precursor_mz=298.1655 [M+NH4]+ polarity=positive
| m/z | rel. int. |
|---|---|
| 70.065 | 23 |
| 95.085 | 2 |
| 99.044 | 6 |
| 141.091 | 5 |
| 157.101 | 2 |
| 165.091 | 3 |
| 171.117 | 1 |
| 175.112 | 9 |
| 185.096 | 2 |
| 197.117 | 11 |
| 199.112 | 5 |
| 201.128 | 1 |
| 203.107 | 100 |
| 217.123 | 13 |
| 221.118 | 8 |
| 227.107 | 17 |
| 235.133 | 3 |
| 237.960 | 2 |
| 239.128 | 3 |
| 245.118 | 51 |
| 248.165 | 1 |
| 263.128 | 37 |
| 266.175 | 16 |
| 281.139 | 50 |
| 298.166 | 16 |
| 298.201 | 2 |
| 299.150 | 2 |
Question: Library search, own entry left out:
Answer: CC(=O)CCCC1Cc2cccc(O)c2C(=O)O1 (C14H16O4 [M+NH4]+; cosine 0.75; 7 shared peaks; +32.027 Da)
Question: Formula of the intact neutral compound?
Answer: C15H20O5
Question: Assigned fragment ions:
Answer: 281.139 C15H21O5+, 263.128 C15H19O4+, 245.118 C15H17O3+, 227.107 C15H15O2+, 217.123 C14H17O2+, 203.107 C13H15O2+, 197.117 C11H17O3+, 175.112 C12H15O+
Question: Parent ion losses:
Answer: H3N (ammonia from the adduct) to 281.139
Question: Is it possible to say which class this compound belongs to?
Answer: Prenol lipids / Terpene lactones
Question: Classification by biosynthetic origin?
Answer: Terpenoids; Sesquiterpenoids
Question: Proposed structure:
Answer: C=C1C(=O)OC2C1CCC(C)C1(CCC(=O)O1)C2(C)O
Question: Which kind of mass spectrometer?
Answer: Orbitrap ID-X
Question: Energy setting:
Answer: NCE 20%
